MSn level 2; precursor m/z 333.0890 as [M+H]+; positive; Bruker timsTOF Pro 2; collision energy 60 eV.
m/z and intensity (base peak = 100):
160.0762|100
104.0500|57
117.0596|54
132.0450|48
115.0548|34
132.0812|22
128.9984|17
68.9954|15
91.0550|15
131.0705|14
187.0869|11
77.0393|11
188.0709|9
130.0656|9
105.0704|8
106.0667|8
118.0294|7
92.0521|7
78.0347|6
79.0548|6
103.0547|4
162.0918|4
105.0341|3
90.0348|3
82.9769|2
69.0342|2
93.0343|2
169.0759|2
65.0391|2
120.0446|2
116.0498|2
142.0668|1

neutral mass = 332.0806
fragments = 160.0762 C10H10NO+; 132.0812 C9H10N+; 128.9984 C3H4F3S+; 115.0548 C9H7+; 104.0500 C7H6N+
diagnostic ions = 105.0341 = benzoyl
formula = C14H15F3N2O2S
rdbe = 7
smiles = O=C(NCCSC(F)(F)F)c1cccc(N2CCCC2=O)c1
